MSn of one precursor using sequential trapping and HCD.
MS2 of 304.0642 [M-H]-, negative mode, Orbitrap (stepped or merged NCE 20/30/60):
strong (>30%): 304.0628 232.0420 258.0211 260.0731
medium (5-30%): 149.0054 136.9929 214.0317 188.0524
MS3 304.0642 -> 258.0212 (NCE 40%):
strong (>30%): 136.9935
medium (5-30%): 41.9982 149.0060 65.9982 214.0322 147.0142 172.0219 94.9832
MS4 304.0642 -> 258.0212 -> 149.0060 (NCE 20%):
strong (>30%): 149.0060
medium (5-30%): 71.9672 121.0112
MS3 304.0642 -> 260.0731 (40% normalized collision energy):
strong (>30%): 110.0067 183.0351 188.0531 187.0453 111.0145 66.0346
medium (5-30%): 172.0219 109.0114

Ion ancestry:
C15H14NO4S- -(C2H6O)-> C13H8NO3S-
C15H14NO4S- -(CO2)-> C14H14NO2S-
{"formula": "C15H15NO4S", "smiles": "O=c1[nH]c(C)c(C(=O)OCC)c(O)c1Sc1ccccc1"}
